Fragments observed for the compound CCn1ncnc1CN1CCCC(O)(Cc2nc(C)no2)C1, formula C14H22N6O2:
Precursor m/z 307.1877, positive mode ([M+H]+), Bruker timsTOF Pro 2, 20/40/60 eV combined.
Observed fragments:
210.124 (rel. int. 100) = C10H16N3O2+
112.076 (rel. int. 71) = C6H10NO+
307.188 (rel. int. 20) = C14H23N6O2+
96.081 (rel. int. 15) = C6H10N+
192.114 (rel. int. 13) = C10H14N3O+
180.114 (rel. int. 8) = C9H14N3O+
289.177 (rel. int. 7) = C14H21N6O+
98.071 (rel. int. 5) = C4H8N3+
110.097 (rel. int. 4) = C7H12N+
126.091 (rel. int. 3) = C7H12NO+
151.087 (rel. int. 2) = C8H11N2O+
122.061 (rel. int. 2) = C7H8NO+
94.065 (rel. int. 2) = C6H8N+
